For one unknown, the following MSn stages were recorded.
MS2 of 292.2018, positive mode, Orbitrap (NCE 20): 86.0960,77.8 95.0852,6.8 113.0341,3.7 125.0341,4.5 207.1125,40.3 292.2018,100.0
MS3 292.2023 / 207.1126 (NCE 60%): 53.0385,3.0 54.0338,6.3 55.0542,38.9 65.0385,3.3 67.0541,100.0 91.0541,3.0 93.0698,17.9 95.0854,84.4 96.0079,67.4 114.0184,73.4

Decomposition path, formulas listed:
C16H26N3O2+, minus C5H11N gives C11H15N2O2+
adduct	[M+H]+
formula	C16H25N3O2
smiles	O=C(NCC1(N2CCCCC2)CCCCC1)c1ccon1
